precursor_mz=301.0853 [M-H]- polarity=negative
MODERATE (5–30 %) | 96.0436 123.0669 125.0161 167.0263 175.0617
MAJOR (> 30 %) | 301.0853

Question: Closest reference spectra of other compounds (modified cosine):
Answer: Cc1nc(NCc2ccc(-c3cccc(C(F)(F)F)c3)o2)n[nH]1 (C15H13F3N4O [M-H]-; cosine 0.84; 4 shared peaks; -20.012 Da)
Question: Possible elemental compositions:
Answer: C9H16F2N2O7 (+0.1 ppm), C15H15ClN4O (-2.9 ppm), C16H10N6O (+3.2 ppm), C8H14F4N6S (-3.6 ppm); 31 CHNOPSFCl formulas within 5 ppm
Question: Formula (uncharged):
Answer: C15H15ClN4O
Question: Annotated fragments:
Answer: 175.0617 C8H7N4O-, 125.0161 C7H6Cl-, 96.0436 C3H4N4-
Question: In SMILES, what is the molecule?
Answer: Cc1nc(NCc2ccc(-c3cccc(Cl)c3C)o2)n[nH]1
Question: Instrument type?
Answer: Orbitrap ID-X
Question: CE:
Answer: NCE 20
